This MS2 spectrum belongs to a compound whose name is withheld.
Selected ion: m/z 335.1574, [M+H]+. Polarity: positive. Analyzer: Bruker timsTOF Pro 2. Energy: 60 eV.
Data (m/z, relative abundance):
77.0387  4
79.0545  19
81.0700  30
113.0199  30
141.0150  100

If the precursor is [M+H]+, then M = 335.1574 - 1.0073 = 334.1501 Da.
Formula: C18H20F2N2O2, +2.5 ppm, RDBE 9 (one of 51 candidates at 10 ppm).
Interpretation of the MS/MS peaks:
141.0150 C7H3F2O+, loss of C11H18N2O
113.0199 C6H3F2+, loss of C12H18N2O2
81.0700 C6H9+, loss of C12H12F2N2O2
79.0545 C6H7+, loss of C12H14F2N2O2
77.0387 C6H5+, loss of C12H16F2N2O2; phenyl
Structure: Fc1ccc(C(=O)N2CCN(C(=O)C3CC=CCC3)CC2)c(F)c1 (C18H20F2N2O2).
